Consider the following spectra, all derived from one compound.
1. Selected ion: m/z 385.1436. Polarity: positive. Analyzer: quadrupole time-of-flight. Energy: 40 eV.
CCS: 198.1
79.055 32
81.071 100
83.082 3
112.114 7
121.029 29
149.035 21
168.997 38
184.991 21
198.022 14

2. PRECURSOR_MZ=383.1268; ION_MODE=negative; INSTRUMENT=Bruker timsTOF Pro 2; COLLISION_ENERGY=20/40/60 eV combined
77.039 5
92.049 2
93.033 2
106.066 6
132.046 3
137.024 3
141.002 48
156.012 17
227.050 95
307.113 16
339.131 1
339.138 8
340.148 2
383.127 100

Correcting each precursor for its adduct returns 384.1363 from 385.1436 as [M+H]+, 384.1341 from 383.1268 as [M-H]-.
formula: C17H24N2O6S
fragments: from the [M-H]- precursor, 339.138 C16H23N2O4S-, 307.113 C15H19N2O3S-, 156.012 C6H6NO2S-, 141.002 C6H5O2S-, 106.066 C7H8N-
smiles: COC1CCC(N(C)C(=O)CNS(=O)(=O)c2ccc(C(=O)O)cc2)CC1
